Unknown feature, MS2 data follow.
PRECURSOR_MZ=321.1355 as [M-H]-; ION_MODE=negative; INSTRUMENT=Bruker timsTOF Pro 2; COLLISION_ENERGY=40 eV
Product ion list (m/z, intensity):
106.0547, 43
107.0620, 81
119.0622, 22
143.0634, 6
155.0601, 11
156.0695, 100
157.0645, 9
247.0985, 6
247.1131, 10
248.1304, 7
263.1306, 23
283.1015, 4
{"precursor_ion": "C18H17N4O2-", "formula": "C18H18N4O2", "smiles": "O=C(CO)Nc1cccc(NCc2ccc(-n3ccnc3)cc2)c1", "name": "2-hydroxy-N-[3-({[4-(1H-imidazol-1-yl)phenyl]methyl}amino)phenyl]acetamide"}
